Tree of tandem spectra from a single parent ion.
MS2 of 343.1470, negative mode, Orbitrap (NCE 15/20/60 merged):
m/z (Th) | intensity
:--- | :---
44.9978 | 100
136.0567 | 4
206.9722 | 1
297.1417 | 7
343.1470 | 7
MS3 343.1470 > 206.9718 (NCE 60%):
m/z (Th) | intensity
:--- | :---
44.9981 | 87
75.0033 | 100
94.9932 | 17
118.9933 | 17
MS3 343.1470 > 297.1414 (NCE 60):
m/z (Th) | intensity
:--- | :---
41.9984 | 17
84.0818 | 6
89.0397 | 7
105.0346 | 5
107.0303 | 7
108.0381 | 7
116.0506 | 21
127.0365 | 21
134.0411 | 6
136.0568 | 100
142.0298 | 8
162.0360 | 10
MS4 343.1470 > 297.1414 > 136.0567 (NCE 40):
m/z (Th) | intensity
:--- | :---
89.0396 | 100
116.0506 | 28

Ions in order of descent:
C16H21F2N2O4- -(CH2O2)-> C15H19F2N2O2- -(C7H12FNO2)-> C8H7FN-
ADDUCT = [M+HCOO]-
FORMULA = C15H20F2N2O2
SMILES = CC1(C)OCCC1NC(=O)NCc1ccc(C(F)F)cc1
